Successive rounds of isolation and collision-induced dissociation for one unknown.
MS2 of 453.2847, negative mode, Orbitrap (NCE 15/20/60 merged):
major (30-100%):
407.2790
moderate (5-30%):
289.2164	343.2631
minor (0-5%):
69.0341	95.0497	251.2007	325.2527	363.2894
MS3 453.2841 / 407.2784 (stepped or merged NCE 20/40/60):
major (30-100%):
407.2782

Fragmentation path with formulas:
C25H41O7-, minus CH2O2 gives C24H39O5-
adduct	[M+HCOO]-
formula	C24H40O5
name	cholic acid
smiles	CC12CCC(O)CC1CC(O)C1C2CC(O)C2(C)C(C(C)CCC(=O)O)CCC12
